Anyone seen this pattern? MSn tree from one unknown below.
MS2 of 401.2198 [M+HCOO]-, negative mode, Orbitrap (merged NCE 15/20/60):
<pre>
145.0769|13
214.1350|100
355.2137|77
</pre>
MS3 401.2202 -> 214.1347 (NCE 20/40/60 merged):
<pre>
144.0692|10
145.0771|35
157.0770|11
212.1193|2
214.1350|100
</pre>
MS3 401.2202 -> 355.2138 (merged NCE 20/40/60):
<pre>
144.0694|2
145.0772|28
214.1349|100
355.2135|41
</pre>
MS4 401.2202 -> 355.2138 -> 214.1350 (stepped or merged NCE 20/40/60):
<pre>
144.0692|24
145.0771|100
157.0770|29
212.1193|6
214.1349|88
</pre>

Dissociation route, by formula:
C21H29N4O4- -(C8H13NO4)-> C13H16N3-
C21H29N4O4- -(CH2O2)-> C20H27N4O2- -(C7H11NO2)-> C13H16N3-
formula	C20H28N4O2
smiles	c1(C2CCCN(C(=O)CCCC(=O)NCC)C2)nc2ccc(C)cc2[nH]1
